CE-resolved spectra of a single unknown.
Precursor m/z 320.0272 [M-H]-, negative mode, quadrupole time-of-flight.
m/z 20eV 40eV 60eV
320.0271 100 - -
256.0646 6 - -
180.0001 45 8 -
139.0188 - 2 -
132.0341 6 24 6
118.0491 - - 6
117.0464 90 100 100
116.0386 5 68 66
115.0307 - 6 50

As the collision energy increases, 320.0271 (C14H11ClN3O2S-) gives way to 117.0464 (C7H5N2-) as the dominant ion.
- Key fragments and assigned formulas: 117.0464 C7H5N2-; 116.0386 C7H4N2-; 115.0307 C7H3N2-
- Write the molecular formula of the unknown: C14H12ClN3O2S
- Library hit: N-(4-chloro-2-methylphenyl)-1H-pyrrolo[2,3-b]pyridine-3-sulfonamide
- Elucidated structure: Cc1cc(Cl)ccc1NS(=O)(=O)c1c[nH]c2ncccc12
